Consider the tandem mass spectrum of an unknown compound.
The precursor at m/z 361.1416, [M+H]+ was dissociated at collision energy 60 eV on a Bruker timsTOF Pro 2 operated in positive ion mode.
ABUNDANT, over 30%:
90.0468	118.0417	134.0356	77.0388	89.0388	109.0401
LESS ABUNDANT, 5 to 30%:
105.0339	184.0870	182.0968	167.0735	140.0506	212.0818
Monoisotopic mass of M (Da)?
360.1335
Parent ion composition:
C19H17N6O2+
Peak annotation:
182.0968 C13H12N+, 105.0339 C7H5O+, 90.0468 C7H6+, 89.0388 C7H5+, 77.0388 C6H5+
Assign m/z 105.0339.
C7H5O+
m/z 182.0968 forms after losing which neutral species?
C6H5N5O2
Which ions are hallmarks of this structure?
105.0339 = benzoyl; 77.0388 = phenyl
Formula:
C19H16N6O2
How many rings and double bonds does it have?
15
Which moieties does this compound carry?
amide, benzene ring, pyrazole
Top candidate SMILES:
Cn1ncc2c(=O)n(Cc3ccc(C(=O)Nc4ccccc4)cc3)nnc21
